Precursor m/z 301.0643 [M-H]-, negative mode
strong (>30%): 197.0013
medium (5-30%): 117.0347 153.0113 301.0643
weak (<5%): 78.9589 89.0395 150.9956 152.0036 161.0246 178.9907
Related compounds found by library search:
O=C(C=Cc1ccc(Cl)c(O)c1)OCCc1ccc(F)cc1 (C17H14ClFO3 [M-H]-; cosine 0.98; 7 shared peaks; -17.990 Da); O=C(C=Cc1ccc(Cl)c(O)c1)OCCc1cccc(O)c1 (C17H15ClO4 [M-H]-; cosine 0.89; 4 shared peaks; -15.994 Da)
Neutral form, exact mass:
302.0710
From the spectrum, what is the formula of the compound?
C17H15ClO3
Substructures:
ester, phenol, benzene ring, aryl chloride
Putative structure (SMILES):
O=C(C=Cc1ccc(Cl)c(O)c1)OCCc1ccccc1
Instrument:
Orbitrap ID-X
Which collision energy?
NCE 45%
